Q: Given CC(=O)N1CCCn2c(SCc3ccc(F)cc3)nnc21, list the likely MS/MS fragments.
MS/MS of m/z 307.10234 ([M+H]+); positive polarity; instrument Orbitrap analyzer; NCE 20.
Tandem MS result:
# m/e;INTENSITY (%)
109.04472;3
198.05681;3
265.09134;14
307.10184;100
